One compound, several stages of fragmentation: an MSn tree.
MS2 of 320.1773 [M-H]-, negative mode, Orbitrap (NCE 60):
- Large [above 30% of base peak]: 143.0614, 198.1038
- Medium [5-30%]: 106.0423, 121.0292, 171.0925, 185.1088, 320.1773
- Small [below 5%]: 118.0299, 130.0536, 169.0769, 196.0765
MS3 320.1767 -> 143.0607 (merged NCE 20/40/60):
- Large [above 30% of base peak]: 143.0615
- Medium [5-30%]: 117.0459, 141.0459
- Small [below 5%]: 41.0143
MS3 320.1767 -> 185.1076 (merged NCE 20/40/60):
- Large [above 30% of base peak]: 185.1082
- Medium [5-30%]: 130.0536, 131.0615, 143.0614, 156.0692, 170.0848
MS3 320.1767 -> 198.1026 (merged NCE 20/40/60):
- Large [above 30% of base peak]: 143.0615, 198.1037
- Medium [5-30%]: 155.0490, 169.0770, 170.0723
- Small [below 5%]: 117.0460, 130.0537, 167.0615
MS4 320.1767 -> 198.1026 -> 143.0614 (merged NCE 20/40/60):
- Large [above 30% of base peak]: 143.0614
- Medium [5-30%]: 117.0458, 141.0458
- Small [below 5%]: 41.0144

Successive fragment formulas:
C20H22N3O- -(C11H15NO)-> C9H7N2-
C20H22N3O- -(C8H9NO)-> C12H13N2-
C20H22N3O- -(C8H10O)-> C12H12N3- -(C3H5N)-> C9H7N2-
1. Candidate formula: C20H23N3O
2. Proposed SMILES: COc1ccc(CN2CCCC(c3nc4ccccc4[nH]3)C2)cc1
